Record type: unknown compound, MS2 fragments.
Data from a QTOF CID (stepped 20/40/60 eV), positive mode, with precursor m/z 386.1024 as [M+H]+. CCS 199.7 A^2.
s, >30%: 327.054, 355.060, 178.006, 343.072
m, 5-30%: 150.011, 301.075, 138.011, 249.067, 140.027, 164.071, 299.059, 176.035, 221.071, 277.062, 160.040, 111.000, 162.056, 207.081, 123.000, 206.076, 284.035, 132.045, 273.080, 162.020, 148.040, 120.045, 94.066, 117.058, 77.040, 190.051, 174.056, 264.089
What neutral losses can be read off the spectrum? CH5N (methylamine) to 355.060. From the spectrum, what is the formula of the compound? C18H16ClN5O3. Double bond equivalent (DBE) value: 13. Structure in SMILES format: c1cccc(Cl)c1-n1cc(C(=O)Nc2cc(C(=O)NC)ccc2OC)nn1. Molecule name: 1-(2-chlorophenyl)-N-[2-methoxy-5-(methylcarbamoyl)phenyl]-1H-1,2,3-triazole-4-carboxamide.
